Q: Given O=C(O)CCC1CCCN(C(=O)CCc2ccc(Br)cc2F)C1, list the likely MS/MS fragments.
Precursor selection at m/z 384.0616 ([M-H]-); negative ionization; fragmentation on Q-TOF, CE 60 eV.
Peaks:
[
78.919 = 1000 [Br-]
156.104 = 192 [C8H14NO2-]
]
Collision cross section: 181.9
